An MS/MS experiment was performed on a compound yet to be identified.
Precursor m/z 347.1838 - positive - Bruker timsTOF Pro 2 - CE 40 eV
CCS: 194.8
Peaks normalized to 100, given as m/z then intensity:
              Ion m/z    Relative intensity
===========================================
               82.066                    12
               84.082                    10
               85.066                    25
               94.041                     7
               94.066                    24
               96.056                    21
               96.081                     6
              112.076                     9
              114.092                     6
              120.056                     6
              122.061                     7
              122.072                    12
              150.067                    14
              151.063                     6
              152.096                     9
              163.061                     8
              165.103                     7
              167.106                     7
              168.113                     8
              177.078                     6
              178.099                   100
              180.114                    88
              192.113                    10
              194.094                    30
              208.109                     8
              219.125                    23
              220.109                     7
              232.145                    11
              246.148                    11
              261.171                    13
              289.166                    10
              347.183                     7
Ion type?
[M+H]+
Mass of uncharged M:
346.1753
Precursor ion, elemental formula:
C16H23N6O3+
Which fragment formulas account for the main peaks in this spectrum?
194.094 C9H12N3O2+; 180.114 C9H14N3O+; 178.099 C9H12N3O+; 96.056 C4H6N3+; 85.066 C5H9O+
m/z 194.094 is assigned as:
C9H12N3O2+
Which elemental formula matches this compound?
C16H22N6O3
From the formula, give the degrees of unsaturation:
9
Functional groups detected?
amide, pyrazole
Structure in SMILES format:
CC1(Cn2cc(C(=O)Nc3cnn(CC4CCCO4)c3)nn2)COC1
